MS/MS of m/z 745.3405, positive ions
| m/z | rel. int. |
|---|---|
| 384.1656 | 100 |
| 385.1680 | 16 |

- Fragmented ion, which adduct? [2M+Na]+
- Mass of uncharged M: 361.1750
- What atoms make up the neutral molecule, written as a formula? C17H23N5O4
- Unsaturation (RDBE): 9
- Instrument: Bruker timsTOF Pro 2
- Energy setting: 40 eV
- Collision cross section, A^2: 263.3
